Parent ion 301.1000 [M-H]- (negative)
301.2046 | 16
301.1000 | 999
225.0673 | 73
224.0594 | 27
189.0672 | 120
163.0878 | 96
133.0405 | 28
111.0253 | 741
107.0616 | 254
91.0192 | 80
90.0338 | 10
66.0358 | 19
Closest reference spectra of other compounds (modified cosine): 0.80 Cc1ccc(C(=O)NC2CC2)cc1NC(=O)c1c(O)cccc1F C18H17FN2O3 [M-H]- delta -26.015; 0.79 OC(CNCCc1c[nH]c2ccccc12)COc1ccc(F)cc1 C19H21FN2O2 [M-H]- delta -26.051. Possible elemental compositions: C9H21ClFN4O2P (-0.6 ppm), C10H23ClN2O4S (+1.9 ppm), C16H15FN2O3 (+2.0 ppm), C8H19FN4O5S (+4.2 ppm); 51 CHNOPSFCl formulas within 10 ppm. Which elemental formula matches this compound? C16H15FN2O3. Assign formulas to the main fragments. 225.0673 C13H9N2O2-; 189.0672 C10H9N2O2-; 163.0878 C9H11N2O-; 111.0253 C6H4FO-; 107.0616 C6H7N2-; 91.0192 C6H3O-. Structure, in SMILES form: CCC(=O)Nc1cccc(NC(=O)c2ccc(O)cc2F)c1. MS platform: Bruker timsTOF Pro 2. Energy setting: 20/40/60 eV combined. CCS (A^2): 177.1.
